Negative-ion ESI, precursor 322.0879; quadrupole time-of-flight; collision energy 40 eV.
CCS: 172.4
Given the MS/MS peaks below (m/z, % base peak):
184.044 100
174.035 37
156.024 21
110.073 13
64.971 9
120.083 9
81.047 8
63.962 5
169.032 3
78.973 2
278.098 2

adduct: [M-H]-
formula: C14H17N3O4S
smiles: Cc1cc(C(=O)O)cc(S(=O)(=O)NCc2cnn(C)c2)c1C
